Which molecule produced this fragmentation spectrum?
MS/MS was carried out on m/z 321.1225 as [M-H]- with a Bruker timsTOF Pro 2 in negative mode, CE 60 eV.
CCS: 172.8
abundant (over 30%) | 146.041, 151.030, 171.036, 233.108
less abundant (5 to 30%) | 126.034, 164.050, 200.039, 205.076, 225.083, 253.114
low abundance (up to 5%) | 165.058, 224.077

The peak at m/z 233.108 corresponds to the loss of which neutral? CH3F3O
Predicted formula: C17H17F3N2O
Which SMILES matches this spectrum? O=C(NC1(C(F)F)CCCCC1)c1cnc2c(F)cccc2c1
Name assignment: N-[1-(difluoromethyl)cyclohexyl]-8-fluoroquinoline-3-carboxamide
